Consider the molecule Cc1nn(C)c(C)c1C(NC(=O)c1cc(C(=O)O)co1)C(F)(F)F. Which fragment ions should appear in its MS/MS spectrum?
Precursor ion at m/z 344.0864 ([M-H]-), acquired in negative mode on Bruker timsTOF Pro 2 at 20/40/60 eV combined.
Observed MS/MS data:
STRONG [> 30 %] | 232.0887, 260.0842, 280.0889, 300.0953
MEDIUM [5–30 %] | 110.0244, 134.0731, 194.0723, 197.0584, 204.0959, 212.0831, 240.0758, 344.0852
WEAK [≤ 5 %] | 174.0674, 184.0891, 210.0768, 212.0672, 233.0860
